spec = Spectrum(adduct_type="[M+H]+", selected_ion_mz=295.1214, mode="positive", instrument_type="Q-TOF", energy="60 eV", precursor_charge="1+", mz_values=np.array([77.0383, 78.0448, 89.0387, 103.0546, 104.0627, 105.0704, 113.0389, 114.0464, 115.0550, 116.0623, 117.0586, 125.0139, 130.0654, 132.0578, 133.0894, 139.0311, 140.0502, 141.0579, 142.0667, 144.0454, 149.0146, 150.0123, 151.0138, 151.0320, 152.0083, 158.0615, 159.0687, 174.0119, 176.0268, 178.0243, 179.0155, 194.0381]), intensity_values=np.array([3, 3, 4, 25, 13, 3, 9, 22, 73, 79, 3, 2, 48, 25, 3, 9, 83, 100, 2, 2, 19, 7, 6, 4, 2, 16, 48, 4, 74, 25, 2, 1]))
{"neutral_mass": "294.1135", "precursor_ion": "C15H20ClN2O2+", "fragments": "176.0268 C10H7ClN+, 141.0579 C10H7N+, 140.0502 C10H6N+, 116.0623 C9H8+, 115.0550 C9H7+", "formula": "C15H19ClN2O2", "rdbe": "7", "groups": "urea, benzene ring, aryl chloride", "smiles": "O=C(NC1CCOCC1)N1CCc2ccc(Cl)cc2C1"}
